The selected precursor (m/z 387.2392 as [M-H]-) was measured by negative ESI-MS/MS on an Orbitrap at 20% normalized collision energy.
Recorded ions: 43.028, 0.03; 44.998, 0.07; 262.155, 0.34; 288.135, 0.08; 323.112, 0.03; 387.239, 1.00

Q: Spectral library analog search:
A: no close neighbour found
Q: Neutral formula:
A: C21H32N4O3
Q: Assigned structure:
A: CC(C)(C)C(=O)Nc1ccc(C(=O)NCCNC(=O)NC2CCCCC2)cc1
